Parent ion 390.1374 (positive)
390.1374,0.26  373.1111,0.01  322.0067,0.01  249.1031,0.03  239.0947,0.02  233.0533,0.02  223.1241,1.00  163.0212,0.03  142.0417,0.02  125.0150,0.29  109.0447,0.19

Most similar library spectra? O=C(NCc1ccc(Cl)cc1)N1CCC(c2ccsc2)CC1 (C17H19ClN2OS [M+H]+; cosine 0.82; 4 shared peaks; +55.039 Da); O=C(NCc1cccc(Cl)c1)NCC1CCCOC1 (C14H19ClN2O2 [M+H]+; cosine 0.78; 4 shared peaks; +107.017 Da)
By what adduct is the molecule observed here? [M+H]+
What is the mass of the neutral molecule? 389.1306
Candidate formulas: C14H22F3NO8 (+1.0 ppm), C20H21ClFN3O2 (-1.3 ppm), C17H24FNO6S (-1.8 ppm), C11H24ClN5O8 (-3.1 ppm), C10H24FN7O4S2 (-3.6 ppm); 56 CHNOPSFCl formulas within 5 ppm
State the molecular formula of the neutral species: C20H21ClFN3O2
RDBE: 11
Which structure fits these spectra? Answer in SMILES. O=C(NCc1ccc(Cl)cc1)NCC1CC(=O)N(Cc2ccc(F)cc2)C1
Instrument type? Orbitrap ID-X
Collision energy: NCE 15
